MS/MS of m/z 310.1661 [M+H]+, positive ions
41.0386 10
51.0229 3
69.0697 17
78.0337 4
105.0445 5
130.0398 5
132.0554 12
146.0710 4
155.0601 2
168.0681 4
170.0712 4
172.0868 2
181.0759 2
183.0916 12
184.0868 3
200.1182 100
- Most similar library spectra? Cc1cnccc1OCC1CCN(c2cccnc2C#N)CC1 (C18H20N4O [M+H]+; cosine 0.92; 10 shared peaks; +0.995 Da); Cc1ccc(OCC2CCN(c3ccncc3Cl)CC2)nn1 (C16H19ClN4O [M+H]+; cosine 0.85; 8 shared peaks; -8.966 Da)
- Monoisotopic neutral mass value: 309.1590
- Possible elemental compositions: C9H20F5N5O (+0.1 ppm), C17H19N5O (-0.4 ppm), C9H23N7O3S (+1.7 ppm); 11 CHNOPSFCl formulas within 5 ppm
- Determine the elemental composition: C17H19N5O
- Major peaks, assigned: 200.1182 C12H14N3+, 183.0916 C12H11N2+, 168.0681 C11H8N2+, 132.0554 C7H6N3+, 130.0398 C7H4N3+, 105.0445 C6H5N2+, 69.0697 C5H9+, 41.0386 C3H5+
- Which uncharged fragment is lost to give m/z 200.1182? C5H6N2O
- Inferred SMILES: Cc1ccc(OCC2CCN(c3ncccc3C#N)CC2)nn1
- Instrument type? Orbitrap ID-X, MSn scans merged into one pseudo-MS2
- Which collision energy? stepped or merged NCE 15/20/30/40/60
